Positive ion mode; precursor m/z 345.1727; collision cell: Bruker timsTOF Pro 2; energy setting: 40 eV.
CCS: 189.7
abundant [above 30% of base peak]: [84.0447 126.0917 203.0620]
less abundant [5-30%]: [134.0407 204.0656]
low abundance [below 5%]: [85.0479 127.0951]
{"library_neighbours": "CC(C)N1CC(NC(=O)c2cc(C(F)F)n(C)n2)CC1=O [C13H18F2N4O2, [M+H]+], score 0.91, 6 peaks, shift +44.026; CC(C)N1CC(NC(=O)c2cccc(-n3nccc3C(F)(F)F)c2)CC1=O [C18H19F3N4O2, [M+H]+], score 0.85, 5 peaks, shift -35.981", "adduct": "[M+H]+", "neutral_mass": "344.1649", "candidate_formulas": "C13H24F4N4S (-1.0 ppm), C18H21FN4O2 (+1.7 ppm), C11H26FN4O5P (+8.5 ppm), C16H20F4N4 (+8.8 ppm), C16H29N2O2PS (-9.6 ppm); 54 CHNOPSFCl formulas within 10 ppm", "formula": "C18H21FN4O2", "groups": "amide, lactam, benzene ring, pyrazole, aryl fluoride", "smiles": "CC(C)N1CC(NC(=O)c2cc(-c3ccc(F)cc3)n(C)n2)CC1=O"}
